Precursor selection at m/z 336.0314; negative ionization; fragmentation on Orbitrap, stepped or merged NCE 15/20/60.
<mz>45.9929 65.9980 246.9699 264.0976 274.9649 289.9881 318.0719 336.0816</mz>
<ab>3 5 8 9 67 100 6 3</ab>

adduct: [M-H]-
neutral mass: 337.0385
precursor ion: C15H12Cl2N3O2-
fragments: 289.9881 C13H6Cl2N3O-
neutral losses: C2H6O (ethanol) to 289.9881
formula: C15H13Cl2N3O2
rdbe: 10
class: Indolecarboxylic acids and derivatives
groups: ester; nitrile; benzene ring; indole; aryl chloride
smiles: CCOC(=O)c1c(C(C#N)=CN)c2ccc(Cl)c(Cl)c2n1C
name: KH-CB19
